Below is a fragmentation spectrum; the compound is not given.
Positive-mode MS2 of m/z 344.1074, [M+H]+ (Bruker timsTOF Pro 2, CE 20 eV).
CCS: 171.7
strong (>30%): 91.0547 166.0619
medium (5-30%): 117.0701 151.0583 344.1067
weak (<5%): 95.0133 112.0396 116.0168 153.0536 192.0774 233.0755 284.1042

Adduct [M+H]+ -> M = 344.1074 - 1.0073 = 343.1001 Da
There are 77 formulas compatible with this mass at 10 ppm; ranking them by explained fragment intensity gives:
C14H18FN3O4S -0.2 ppm, 100%
C17H17N3O3S +3.1 ppm, 100%
C10H17N9OS2 +1.1 ppm, 93%
Coverage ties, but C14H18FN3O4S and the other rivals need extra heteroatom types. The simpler C17H17N3O3S is right (+3.1 ppm; RDBE 11).
Subformula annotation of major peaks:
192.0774 C9H10N3O2+, loss of C8H8OS
166.0619 C7H8N3O2+, loss of C10H10OS
151.0583 C9H11S+, loss of C8H7N3O3
116.0168 C4H6NOS+, loss of C13H12N2O2
91.0547 C7H7+, loss of C10H11N3O3S; benzyl/tropylium
Fragmentation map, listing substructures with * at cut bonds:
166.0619 *NCc1noc(-c2ccco2)n1
151.0583 *C(C)SCc1ccccc1
91.0547 *Cc1ccccc1
Record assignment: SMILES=N(Cc1noc(-c2ccco2)n1)C(=O)C(C)SCc1ccccc1; formula=C17H17N3O3S
